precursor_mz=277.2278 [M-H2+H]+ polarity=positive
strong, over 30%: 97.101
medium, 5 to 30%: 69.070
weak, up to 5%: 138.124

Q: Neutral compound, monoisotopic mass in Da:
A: 278.2358
Q: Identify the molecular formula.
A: C17H30N2O
Q: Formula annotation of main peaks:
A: 97.101 C7H13+, 69.070 C5H9+
Q: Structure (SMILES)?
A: CCC1(C(=O)N2CCC(C3CCNC3)CC2)CCCC1
Q: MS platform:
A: Bruker timsTOF Pro 2
Q: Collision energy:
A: 40 eV
